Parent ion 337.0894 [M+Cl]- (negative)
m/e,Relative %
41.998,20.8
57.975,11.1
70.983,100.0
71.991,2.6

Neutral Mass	302.1201
Formula	C15H18N4OS
Fragments	41.998 CNO-
Groups	urea; benzene ring; pyrrolidine
Smiles	Cc1ccc(C)c(C2CCCN2C(=O)Nc2cnns2)c1
Name	2-(2,5-dimethylphenyl)-N-(1,2,3-thiadiazol-5-yl)pyrrolidine-1-carboxamide
Instrument	Orbitrap ID-X
Collision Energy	NCE 60
